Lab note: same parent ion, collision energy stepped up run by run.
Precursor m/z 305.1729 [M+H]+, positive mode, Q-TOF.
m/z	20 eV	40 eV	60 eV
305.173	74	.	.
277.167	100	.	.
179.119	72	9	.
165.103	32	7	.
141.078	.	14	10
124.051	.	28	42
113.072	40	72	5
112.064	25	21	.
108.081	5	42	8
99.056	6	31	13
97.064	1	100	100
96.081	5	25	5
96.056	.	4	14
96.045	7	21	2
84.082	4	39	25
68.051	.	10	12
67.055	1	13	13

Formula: C14H20N6O2
Name: 2-(1-methyl-1H-1,2,3-triazol-5-yl)-N-[(1S,2R)-2-[(1-methyl-1H-pyrazol-4-yl)oxy]cyclopentyl]acetamide
Smiles: Cn1cc(OC2CCCC2NC(=O)Cc2cnnn2C)cn1
